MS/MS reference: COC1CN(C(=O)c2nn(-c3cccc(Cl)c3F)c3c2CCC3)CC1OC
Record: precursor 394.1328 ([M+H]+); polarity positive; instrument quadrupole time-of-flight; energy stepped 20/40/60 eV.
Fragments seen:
(169.010,155) | (235.044,25) <C12H9ClFN2+> | (263.040,1000) <C13H9ClFN2O+> | (394.135,546) <C19H22ClFN3O3+>
Ion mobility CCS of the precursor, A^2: 194.3
